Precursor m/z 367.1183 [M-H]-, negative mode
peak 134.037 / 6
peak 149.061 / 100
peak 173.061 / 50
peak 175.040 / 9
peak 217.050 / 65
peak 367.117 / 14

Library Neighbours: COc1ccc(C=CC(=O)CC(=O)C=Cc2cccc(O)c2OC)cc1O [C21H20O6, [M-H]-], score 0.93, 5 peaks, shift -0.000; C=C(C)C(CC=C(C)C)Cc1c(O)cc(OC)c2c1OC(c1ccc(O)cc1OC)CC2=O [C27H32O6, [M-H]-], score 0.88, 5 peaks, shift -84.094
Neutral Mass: 368.1260
Candidate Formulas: C11H18F2N6O6 (0.0 ppm), C15H13FN10O (-0.6 ppm), C21H20O6 (-1.1 ppm), C15H29O4PS2 (+3.0 ppm), C15H26Cl2N2O4 (-3.8 ppm); 55 CHNOPSFCl formulas within 5 ppm
Formula: C21H20O6
Class: Linear diarylheptanoids
Groups: ketone; phenol; methoxy; benzene ring
Smiles: COc1cc(C=CC(=O)CC(=O)C=Cc2ccc(O)c(OC)c2)ccc1O
Name: curcumin
Instrument: Orbitrap ID-X
Collision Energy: NCE 20
